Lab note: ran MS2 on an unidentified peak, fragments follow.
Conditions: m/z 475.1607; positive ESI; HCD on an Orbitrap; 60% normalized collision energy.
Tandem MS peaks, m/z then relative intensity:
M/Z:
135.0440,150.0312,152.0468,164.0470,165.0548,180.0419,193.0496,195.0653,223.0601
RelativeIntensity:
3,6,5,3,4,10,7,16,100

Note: [M+H]+ assumed; M = 475.1607 - 1.0073 = 474.1534 Da.
We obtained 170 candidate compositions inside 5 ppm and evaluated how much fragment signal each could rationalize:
C25H30O5S2 -0.1 ppm, 100%
C21H27FO11 -0.7 ppm, 100%
C25H22N4O6 -1.1 ppm, 100%
C24H26O10 +1.7 ppm, 100%
Equal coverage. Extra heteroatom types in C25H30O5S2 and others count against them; C24H26O10 stands (+1.7 ppm, RDBE 12).
Interpretation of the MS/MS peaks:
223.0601 C11H11O5+, loss of C13H16O5
195.0653 C10H11O4+, loss of C14H16O6
193.0496 C10H9O4+, loss of C14H18O6
180.0419 C9H8O4+, loss of C15H19O6
165.0548 C9H9O3+, loss of C15H18O7
152.0468 C8H8O3+, loss of C16H19O7
150.0312 C8H6O3+, loss of C16H21O7
Proposed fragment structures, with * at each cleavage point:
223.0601 *C(=O)c1c(OC)cc(OC)cc1C(=O)OC
195.0653 *c1c(OC)cc(OC)cc1C(=O)OC
193.0496 *c1c(OC)cc(OC)cc1C(=O)OC
Structure: COC(=O)c1cc(OC)cc(OC)c1C(=O)c1c(OC)cc2c(c1O)C1CCC(O)C(C)(O2)O1 (C24H26O10).
